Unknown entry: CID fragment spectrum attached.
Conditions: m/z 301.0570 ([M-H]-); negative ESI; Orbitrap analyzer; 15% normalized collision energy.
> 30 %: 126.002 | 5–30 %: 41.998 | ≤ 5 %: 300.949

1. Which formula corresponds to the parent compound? C14H11FN4OS
2. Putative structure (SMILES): O=C(NCc1cn(-c2ccc(F)cc2)nn1)c1cccs1
